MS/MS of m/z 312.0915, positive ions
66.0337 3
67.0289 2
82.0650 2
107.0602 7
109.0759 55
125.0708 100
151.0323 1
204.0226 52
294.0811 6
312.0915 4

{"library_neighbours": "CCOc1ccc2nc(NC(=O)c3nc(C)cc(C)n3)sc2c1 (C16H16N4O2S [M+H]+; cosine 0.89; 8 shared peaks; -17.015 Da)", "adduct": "[M+H]+", "candidate_formulas": "C9H12F3N5O4 (+0.3 ppm), C15H13N5OS (+0.5 ppm), C10H13F4N5S (+4.6 ppm); 26 CHNOPSFCl formulas within 5 ppm", "formula": "C15H13N5OS", "rdbe": "12", "groups": "amide; pyridine; thiazole; pyrimidine", "smiles": "Cc1cc(C)nc(C(=O)Nc2nc(-c3ccccn3)cs2)n1", "instrument": "Orbitrap ID-X", "collision_energy": "NCE 45"}
